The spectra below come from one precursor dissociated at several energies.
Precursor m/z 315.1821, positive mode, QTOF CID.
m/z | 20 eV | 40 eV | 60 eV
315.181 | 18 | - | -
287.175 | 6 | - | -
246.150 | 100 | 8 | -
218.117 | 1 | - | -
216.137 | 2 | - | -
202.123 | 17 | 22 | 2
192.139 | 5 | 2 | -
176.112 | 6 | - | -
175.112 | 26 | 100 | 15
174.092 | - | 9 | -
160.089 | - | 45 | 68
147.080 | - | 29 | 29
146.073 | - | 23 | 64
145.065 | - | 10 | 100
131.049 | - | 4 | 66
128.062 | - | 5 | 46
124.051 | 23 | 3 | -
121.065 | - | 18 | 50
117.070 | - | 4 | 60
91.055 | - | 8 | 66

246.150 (C15H20NO2+) dominates at low energy and 145.065 (C10H9O+) at high energy.
What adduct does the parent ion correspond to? [M+H]+. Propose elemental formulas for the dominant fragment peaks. 246.150 C15H20NO2+, 202.123 C13H16NO+, 175.112 C12H15O+, 145.065 C10H9O+, 131.049 C9H7O+, 128.062 C10H8+, 124.051 C5H6N3O+, 121.065 C8H9O+. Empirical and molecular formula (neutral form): C17H22N4O2. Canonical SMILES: COc1ccc2c(c1)CC(C)N(C(=O)CCn1ccnn1)C2C.
